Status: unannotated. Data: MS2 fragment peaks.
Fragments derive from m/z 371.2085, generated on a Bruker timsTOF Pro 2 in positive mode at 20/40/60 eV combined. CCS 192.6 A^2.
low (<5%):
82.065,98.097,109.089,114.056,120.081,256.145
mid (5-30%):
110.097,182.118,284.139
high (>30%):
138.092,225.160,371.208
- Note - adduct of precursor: [M+H]+
- Determine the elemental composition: C20H26N4O3
- Substructure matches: amide, tertiary amine, nitrile, benzene ring, piperidine, morpholine
- Proposed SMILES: CC(C(=O)Nc1ccccc1C#N)N1CCC(C(=O)N2CCOCC2)CC1
